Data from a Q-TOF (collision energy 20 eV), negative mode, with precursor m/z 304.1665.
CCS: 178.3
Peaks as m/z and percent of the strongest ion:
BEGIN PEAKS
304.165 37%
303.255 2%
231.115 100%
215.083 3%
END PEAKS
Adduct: [M-H]-
Formula: C16H23N3O3
Smiles: CNC(=O)CC1(O)CCCN(C(=O)c2cc[nH]c2C2CC2)C1
